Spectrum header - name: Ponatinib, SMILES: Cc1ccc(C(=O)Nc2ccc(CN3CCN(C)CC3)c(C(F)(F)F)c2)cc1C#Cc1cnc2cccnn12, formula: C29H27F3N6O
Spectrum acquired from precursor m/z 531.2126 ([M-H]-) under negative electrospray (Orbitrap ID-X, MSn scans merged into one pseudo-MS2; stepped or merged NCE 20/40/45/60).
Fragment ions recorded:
MZ  I  Annotation
41.998  3  CNO-
160.020  10
180.026  5  C9H4F2NO-
200.032  9  C9H5F3NO-
218.072  3  C14H8N3-
220.051  5
230.072  5  C15H8N3-
231.079  35
233.059  4
234.067  18
247.074  4
262.061  5
263.069  9  C15H10F3O-
431.111  5
432.118  20
531.211  100  C29H26F3N6O-
